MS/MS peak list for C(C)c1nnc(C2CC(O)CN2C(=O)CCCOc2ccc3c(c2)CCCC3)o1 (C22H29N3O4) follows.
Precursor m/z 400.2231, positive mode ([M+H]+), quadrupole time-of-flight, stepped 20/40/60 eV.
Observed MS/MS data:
68.0509	17	C4H6N+
86.0612	16	C4H8NO+
157.0621	7
184.1095	14	C8H14N3O2+
199.1120	11	C14H15O+
217.1231	40	C14H17O2+
252.1340	100	C12H18N3O3+
400.2248	31	C22H30N3O4+
